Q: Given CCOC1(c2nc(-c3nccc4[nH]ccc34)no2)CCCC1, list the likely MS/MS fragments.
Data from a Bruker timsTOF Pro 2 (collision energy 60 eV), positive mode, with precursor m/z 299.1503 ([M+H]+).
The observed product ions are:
# over 30%
144.0560; 117.0451 [C7H5N2+]; 85.0652 [C5H9O+]; 67.0547 [C5H7+]
# 5 to 30%
143.0484; 90.0341; 65.0390 [C5H5+]
# up to 5%
160.0510; 159.0674 [C8H7N4+]; 95.0495 [C6H7O+]
